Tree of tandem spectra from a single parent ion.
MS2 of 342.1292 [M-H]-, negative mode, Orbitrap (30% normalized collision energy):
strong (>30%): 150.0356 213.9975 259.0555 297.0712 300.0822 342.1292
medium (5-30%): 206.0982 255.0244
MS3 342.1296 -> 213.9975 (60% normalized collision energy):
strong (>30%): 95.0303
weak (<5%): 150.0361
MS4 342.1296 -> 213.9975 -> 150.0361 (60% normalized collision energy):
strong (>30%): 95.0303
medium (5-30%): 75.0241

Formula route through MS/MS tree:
C15H21FN3O3S- -(C7H16N2)-> C8H5FNO3S- -(O2S)-> C8H5FNO-
What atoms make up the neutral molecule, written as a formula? C15H22FN3O3S
Which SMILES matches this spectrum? CC1CC(NS(=O)(=O)c2cc(F)ccc2NCC(=O)N(C)C)C1
